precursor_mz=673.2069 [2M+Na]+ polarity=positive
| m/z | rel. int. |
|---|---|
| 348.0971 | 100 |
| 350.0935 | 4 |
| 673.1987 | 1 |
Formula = C16H20ClNO4
Instrument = Bruker timsTOF Pro 2
Collision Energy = 20 eV
Ccs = 231.8
